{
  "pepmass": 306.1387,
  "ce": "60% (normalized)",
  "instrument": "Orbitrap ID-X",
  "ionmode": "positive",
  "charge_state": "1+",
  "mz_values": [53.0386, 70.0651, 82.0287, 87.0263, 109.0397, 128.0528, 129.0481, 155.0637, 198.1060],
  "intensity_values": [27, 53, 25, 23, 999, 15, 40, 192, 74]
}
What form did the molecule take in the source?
[M+H]+
So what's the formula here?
C14H19N5OS
Molecular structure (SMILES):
s1c(N2CCN(C(=O)c3cn[nH]c3C)CC2)nc(C)c1C
